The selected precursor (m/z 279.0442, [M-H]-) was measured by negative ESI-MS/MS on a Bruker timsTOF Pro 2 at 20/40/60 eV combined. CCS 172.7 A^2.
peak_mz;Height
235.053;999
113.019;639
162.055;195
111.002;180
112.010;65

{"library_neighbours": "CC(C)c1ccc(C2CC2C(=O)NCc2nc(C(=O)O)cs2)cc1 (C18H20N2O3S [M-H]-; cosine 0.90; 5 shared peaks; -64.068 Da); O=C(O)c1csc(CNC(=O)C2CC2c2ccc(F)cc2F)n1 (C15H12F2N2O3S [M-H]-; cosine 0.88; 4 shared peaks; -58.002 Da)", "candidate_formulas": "C12H12N2O4S (-1.1 ppm), C7H12F4N2O3S (+3.6 ppm), C18H7F3 (+5.3 ppm), C17H9FO3 (-7.5 ppm); 52 CHNOPSFCl formulas within 10 ppm", "formula": "C12H12N2O4S", "groups": "carboxylic acid, amide, furan, thiazole", "smiles": "Cc1cc(C)c(C(=O)NCc2nc(C(=O)O)cs2)o1"}
